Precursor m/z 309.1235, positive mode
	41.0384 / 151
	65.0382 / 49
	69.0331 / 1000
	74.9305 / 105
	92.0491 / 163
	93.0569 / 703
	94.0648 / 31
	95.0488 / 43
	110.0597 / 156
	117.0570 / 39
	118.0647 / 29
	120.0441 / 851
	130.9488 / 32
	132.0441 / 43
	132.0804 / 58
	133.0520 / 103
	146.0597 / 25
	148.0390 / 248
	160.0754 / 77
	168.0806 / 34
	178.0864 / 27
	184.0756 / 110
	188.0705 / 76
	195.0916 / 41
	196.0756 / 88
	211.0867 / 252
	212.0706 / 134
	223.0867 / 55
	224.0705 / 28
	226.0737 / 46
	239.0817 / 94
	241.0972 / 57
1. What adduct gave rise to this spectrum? [M+H]+
2. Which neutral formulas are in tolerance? C18H16N2O3 (+0.4 ppm), C16H18F2N2S (+1.1 ppm), C11H16N8OS (-1.8 ppm), C13H16F4N2O2 (+4.7 ppm); 24 CHNOPSFCl formulas within 5 ppm
3. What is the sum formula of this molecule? C18H16N2O3
4. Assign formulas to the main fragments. 212.0706 C13H10NO2+, 211.0867 C13H11N2O+, 148.0390 C8H6NO2+, 120.0441 C7H6NO+, 93.0569 C6H7N+, 92.0491 C6H6N+, 69.0331 C4H5O+, 41.0384 C3H5+
5. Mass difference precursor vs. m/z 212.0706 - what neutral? C5H7NO
6. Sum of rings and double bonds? 12
7. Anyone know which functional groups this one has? amide, lactam, benzene ring
8. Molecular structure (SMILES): Cc1ccc2c(c1)NC(=O)c1cc(NC(=O)C3CC3)ccc1O2
9. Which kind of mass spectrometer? Orbitrap ID-X
10. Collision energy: 60% (normalized)
